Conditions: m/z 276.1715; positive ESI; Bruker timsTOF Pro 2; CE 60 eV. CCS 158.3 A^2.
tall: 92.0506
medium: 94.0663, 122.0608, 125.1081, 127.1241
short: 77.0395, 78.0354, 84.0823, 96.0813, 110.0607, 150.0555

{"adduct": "[M+H]+", "neutral_mass": "275.1634", "candidate_formulas": "C8H21N9S (+0.6 ppm), C13H26NO3P (-2.9 ppm), C15H21N3O2 (+3.1 ppm), C8H18FN9O (+8.7 ppm), C12H25N3O2S (-9.2 ppm); 9 CHNOPSFCl formulas within 10 ppm", "formula": "C15H21N3O2", "precursor_ion": "C15H22N3O2+", "fragments": "150.0555 C8H8NO2+; 127.1241 C7H15N2+; 125.1081 C7H13N2+; 122.0608 C7H8NO+; 94.0663 C6H8N+; 92.0506 C6H6N+; 78.0354 C5H4N+", "smiles": "Cc1cccn(CC(=O)N2CC3CN(C)CC3C2)c1=O"}
